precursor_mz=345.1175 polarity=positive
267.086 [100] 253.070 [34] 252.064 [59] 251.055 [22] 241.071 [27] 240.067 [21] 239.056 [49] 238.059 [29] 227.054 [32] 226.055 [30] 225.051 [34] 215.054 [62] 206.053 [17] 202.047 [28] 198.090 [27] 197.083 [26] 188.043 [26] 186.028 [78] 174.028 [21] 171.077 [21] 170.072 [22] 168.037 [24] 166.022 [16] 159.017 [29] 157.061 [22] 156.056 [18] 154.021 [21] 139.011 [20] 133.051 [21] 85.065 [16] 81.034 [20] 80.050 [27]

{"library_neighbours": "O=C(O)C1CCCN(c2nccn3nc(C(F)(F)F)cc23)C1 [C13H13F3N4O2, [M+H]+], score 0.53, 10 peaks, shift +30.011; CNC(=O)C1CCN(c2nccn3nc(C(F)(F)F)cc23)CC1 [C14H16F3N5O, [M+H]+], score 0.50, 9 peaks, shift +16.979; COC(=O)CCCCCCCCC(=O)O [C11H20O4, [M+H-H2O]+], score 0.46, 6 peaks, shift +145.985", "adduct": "[M+H]+", "candidate_formulas": "C14H15F3N4O3 (+1.7 ppm), C17H14F2N4O2 (+5.1 ppm), C12H14F6N4O (+8.8 ppm); 82 CHNOPSFCl formulas within 10 ppm", "formula": "C14H15F3N4O3", "precursor_ion": "C14H16F3N4O3+", "fragments": "267.086 C12H10F3N4+; 215.054 C8H6F3N4+; 186.028 C7H3F3N3+", "smiles": "COCC1(C(=O)O)CCN(c2nccn3nc(C(F)(F)F)cc23)C1", "name": "3-(methoxymethyl)-1-[2-(trifluoromethyl)pyrazolo[1,5-a]pyrazin-4-yl]pyrrolidine-3-carboxylic acid", "instrument": "Bruker timsTOF Pro 2", "collision_energy": "60 eV", "ccs": "176.2"}
